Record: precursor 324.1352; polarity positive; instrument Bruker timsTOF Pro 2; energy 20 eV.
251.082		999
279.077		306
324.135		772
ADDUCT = [M+H]+
FORMULA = C18H17N3O3
NEUTRAL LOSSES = C2H7N (dimethylamine or ethylamine) to 279.077
SMILES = c1ccc2c(C(=O)NCC(=O)N(C)C)cc(-c3ccco3)nc2c1
